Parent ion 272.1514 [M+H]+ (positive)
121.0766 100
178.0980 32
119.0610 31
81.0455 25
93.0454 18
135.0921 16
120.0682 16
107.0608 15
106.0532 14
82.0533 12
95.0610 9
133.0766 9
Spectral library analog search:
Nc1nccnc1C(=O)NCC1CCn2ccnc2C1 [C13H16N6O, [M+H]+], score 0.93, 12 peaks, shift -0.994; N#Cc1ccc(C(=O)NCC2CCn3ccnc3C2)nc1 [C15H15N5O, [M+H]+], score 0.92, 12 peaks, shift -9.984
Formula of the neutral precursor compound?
C14H17N5O
Report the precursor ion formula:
C14H18N5O+
Identify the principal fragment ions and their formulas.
178.0980 C9H12N3O+; 135.0921 C8H11N2+; 121.0766 C7H9N2+; 120.0682 C7H8N2+; 119.0610 C7H7N2+; 107.0608 C6H7N2+; 93.0454 C5H5N2+; 81.0455 C4H5N2+
Product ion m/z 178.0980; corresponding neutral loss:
C5H6N2
Tentative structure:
c1cnc2n1CCC(CNC(=O)c1cnc(C)cn1)C2
Structure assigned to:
N-({5H,6H,7H,8H-imidazo[1,2-a]pyridin-7-yl}methyl)-5-methylpyrazine-2-carboxamide
Instrument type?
Bruker timsTOF Pro 2
Collision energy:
60 eV
Collision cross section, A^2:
164.4
